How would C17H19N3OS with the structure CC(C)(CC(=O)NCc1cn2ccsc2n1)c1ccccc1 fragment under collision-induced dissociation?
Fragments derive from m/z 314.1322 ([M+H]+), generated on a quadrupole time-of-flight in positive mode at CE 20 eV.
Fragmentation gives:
> 30 %	137.017 154.044 314.133
5–30 %	119.086
